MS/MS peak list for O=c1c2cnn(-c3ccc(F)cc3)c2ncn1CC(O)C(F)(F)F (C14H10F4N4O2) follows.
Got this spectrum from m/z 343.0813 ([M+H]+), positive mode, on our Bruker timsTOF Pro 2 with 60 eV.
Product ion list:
[95.0302] 35 "C3H5F2O+"
[107.0307] 18
[110.0410] 19
[122.0423] 24
[132.0262] 26
[134.0410] 52
[137.0518] 43
[149.0515] 100
[152.0622] 41
[159.0363] 66
[161.0507] 16
[162.0480] 12
[176.0633] 38
[187.0320] 20
[204.0583] 44
[216.0581] 18
CCS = 172.0
